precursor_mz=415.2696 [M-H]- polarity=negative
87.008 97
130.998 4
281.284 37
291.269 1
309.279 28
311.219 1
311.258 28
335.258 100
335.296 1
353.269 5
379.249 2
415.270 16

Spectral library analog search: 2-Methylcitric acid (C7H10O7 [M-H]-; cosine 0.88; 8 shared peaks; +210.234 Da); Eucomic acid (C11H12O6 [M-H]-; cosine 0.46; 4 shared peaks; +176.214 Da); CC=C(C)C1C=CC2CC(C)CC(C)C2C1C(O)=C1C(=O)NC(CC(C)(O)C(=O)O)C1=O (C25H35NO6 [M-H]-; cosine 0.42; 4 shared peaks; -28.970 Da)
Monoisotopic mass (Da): 416.2774
What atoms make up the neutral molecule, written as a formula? C22H40O7
Elemental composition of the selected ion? C22H39O7-
What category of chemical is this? Organic acids and derivatives > Carboxylic acids and derivatives
State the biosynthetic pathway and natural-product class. Fatty acids; Fatty Acids and Conjugates
2D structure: CCCCCCCCCCCCCCCCC(C(=O)O)C(O)(CC(=O)O)C(=O)O
State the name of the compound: Agaric acid
Which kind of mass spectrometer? Orbitrap ID-X
CE: 30% (normalized)
